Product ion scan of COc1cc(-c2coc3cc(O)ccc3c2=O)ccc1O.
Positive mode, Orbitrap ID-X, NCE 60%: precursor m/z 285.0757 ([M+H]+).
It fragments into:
134.0363;75 137.0234;89 197.0598;48 213.0548;100 214.0627;42 225.0549;61 253.0497;58 269.0447;37
